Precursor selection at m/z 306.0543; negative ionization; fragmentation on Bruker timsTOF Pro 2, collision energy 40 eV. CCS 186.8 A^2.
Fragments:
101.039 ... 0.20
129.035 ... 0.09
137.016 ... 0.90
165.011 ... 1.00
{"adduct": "[M-H]-", "formula": "C15H14ClNO4", "rdbe": "9", "smiles": "Cc1c(C(=O)N2CCC(C(=O)O)C2)oc2ccc(Cl)cc12"}
